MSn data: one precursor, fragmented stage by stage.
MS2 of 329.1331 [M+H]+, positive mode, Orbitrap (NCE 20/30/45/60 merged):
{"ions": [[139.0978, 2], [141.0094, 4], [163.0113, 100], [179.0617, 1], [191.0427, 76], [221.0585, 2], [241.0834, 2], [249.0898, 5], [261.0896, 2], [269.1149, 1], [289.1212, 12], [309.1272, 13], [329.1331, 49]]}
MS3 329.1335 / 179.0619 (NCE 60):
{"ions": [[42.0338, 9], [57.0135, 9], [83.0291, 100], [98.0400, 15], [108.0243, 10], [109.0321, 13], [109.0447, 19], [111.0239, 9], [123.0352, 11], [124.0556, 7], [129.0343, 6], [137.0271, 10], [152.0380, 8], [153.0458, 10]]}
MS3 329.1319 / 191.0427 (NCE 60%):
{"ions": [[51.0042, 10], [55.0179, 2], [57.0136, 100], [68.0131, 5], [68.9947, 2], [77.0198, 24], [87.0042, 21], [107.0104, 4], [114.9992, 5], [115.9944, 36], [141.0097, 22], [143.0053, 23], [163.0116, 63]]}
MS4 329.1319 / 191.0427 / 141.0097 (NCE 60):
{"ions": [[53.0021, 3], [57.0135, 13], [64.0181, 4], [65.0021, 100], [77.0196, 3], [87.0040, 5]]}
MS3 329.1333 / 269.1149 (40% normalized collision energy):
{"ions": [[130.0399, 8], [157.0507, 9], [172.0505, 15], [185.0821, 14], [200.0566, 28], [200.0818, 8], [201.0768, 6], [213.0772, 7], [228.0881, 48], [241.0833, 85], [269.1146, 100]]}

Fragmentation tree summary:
C13H16F3N6O+, minus C6H10N4 gives C7H6F3N2O+
C13H16F3N6O+, minus F3H3 gives C13H13N6O+
Formula	C13H15F3N6O
Smiles	CCn1cc(C(=O)Nc2nnc(C)n2C2CC2)c(C(F)(F)F)n1
